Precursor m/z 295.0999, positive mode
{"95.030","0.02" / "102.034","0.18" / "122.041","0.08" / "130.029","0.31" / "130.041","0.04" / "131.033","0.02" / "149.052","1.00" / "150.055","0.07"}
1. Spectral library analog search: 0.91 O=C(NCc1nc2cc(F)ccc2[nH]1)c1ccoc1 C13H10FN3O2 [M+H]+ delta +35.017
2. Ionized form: [M+H]+
3. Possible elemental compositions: C8H13ClF2N8 (+2.2 ppm), C16H11FN4O (+3.2 ppm), C6H17F3N6S2 (+6.1 ppm), C12H17ClF2N2O2 (-6.9 ppm), C11H11F5N4 (+7.6 ppm); 40 CHNOPSFCl formulas within 10 ppm
4. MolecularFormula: C16H11FN4O
5. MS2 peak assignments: 149.052 C8H6FN2+, 130.029 C8H4NO+, 102.034 C7H4N+
6. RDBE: 13
7. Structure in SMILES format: N#Cc1cccc(C(=O)NCc2nc3cc(F)ccc3[nH]2)c1
8. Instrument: Bruker timsTOF Pro 2
9. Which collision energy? 40 eV
10. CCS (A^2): 175.6
